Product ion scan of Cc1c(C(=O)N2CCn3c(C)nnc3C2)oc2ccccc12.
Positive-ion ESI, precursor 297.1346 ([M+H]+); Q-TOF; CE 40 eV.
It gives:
[
159.0449 : 100 "C10H7O2+"
103.0548 : 12 "C8H7+"
137.0827 : 5 "C6H9N4+"
131.0502 : 2 "C9H7O+"
297.1358 : 2 "C16H17N4O2+"
96.0563 : 2 "C4H6N3+"
]
Ion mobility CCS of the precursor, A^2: 173.3
